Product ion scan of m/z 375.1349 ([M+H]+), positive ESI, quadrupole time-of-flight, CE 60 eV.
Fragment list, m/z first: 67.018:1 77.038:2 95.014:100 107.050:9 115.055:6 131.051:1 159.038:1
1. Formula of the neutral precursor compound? C22H18N2O4
2. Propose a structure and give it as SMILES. c1(C(=O)Nc2ccc(CNC(=O)C3=Cc4ccccc4OC3)cc2)ccco1
